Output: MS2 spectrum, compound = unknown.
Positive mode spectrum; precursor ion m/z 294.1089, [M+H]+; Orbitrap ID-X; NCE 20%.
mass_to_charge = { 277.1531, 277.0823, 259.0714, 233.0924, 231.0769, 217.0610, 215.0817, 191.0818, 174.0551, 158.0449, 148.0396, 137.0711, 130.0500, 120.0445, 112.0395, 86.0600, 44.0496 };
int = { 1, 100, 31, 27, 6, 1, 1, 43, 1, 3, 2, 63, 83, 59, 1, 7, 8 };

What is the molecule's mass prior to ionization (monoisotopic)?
293.1012
Propose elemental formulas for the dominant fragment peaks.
277.0823 C13H13N2O5+, 137.0711 C7H9N2O+, 130.0500 C5H8NO3+
Name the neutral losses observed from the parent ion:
H3N (ammonia) to 277.0823
Composition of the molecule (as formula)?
C13H15N3O5
Contained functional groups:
carboxylic acid; amide; benzene ring
Can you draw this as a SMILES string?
CC(NC(=O)CC(=O)O)C(=O)Nc1ccccc1C(N)=O
Library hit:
3-[[1-(2-carbamoylanilino)-1-oxopropan-2-yl]amino]-3-oxopropanoic acid
In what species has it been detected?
Penicillium chrysogenum
